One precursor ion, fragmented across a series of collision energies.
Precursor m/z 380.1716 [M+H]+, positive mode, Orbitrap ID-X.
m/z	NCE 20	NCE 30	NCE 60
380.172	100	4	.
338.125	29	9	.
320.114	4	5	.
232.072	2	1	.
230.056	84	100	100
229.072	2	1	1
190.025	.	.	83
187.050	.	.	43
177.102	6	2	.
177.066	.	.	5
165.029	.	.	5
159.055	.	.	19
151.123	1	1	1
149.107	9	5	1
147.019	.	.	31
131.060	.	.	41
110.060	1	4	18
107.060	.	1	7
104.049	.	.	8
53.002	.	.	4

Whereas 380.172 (C20H22N5O3+) is the most intense fragment under gentle conditions, 230.056 (C11H8N3O3+) prevails under harsh ones.
FRAGMENTS	338.125 C17H16N5O3+, 230.056 C11H8N3O3+, 190.025 C8H4N3O3+, 187.050 C10H7N2O2+, 159.055 C9H7N2O+, 147.019 C7H3N2O2+, 131.060 C8H7N2+
FORMULA	C20H21N5O3
SMILES	CC(C)N(Cc1ccccn1)C(=O)c1cnc2c(c1)c(=O)[nH]c(=O)n2C1CC1
